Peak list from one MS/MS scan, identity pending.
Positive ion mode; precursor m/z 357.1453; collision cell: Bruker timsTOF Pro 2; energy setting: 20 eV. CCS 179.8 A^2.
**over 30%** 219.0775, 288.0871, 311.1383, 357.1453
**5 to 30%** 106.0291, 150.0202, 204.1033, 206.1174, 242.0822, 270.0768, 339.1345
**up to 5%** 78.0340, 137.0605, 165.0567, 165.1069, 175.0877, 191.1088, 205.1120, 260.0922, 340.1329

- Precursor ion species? [M+H]+
- Molecular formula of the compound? C19H20N2O5
- Structure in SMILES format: COc1ccc(C2CCCN2C(=O)c2ccc(C(=O)O)nc2)c(OC)c1
